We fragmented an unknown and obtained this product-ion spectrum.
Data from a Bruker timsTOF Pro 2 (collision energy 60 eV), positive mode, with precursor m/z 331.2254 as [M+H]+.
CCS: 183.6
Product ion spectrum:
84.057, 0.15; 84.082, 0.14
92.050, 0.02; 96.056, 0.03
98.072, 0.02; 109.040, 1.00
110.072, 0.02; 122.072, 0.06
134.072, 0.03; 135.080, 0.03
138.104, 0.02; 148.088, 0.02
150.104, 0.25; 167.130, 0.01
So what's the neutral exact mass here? 330.2168. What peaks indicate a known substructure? 84.082 = tetrahydropyridinium (piperidine type). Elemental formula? C17H26N6O. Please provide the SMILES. Cc1nc(C2CCCCN2C(=O)c2cc(C)n(C(C)(C)C)n2)n[nH]1.
